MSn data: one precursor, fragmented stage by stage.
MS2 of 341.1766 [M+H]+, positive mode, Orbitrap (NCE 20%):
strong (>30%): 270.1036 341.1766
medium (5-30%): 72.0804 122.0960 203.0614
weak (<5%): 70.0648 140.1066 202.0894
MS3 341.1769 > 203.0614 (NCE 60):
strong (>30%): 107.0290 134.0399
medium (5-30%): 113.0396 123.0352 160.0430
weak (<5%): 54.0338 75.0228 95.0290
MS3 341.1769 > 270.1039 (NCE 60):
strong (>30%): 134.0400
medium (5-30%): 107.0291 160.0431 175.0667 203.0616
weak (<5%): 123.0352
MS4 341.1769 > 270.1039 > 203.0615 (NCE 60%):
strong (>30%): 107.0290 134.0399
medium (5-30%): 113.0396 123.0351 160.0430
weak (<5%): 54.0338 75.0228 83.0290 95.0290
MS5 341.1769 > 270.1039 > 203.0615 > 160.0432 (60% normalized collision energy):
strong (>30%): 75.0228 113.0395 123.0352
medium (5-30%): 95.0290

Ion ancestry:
C19H22FN4O+ -(C8H14N2)-> C11H8FN2O+
C19H22FN4O+ -(C4H9N)-> C15H13FN3O+ -(C4H5N)-> C11H8FN2O+ -(C2H3O)-> C9H5FN2+
{"formula": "C19H21FN4O", "smiles": "Cn1nc(-c2ccc(F)cc2)cc1C(=O)NCC#CCN1CCCC1"}
